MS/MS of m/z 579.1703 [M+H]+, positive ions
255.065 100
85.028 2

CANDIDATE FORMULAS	C27H30O14 (-0.9 ppm), C22H33ClFN6O5PS (-2.3 ppm), C31H28ClF5O3 (-2.9 ppm), C32H26F4N2O2S (-3.6 ppm); 403 CHNOPSFCl formulas within 5 ppm
FORMULA	C27H30O14
FRAGMENTS	255.065 C15H11O4+
NP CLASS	Shikimates and Phenylpropanoids / Flavonoids
SMILES	O=c1cc(-c2ccccc2)oc2cc(OC3OC(COC4OC(CO)C(O)C(O)C4O)C(O)C(O)C3O)cc(O)c12
NAME	Chrysin 7-O-beta-gentiobioside
REPORTED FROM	Spartium junceum
INSTRUMENT	Orbitrap ID-X
COLLISION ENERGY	60% (normalized)
